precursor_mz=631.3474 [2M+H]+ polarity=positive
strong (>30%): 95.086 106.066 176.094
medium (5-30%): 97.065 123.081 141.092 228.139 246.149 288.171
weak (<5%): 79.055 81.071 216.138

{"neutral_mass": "315.1695", "formula": "C16H21N5O2", "fragments": "246.149 C15H20NO2+; 228.139 C15H18NO+; 176.094 C8H10N5+; 141.092 C8H13O2+; 123.081 C8H11O+; 106.066 C7H8N+; 97.065 C6H9O+; 95.086 C7H11+", "smiles": "O=C(CCC1CCOCC1)Nc1ccc(Cc2nnn[nH]2)cc1", "name": "3-(oxan-4-yl)-N-{4-[(1H-1,2,3,4-tetrazol-5-yl)methyl]phenyl}propanamide", "instrument": "Bruker timsTOF Pro 2", "collision_energy": "60 eV", "ccs": "238.8"}
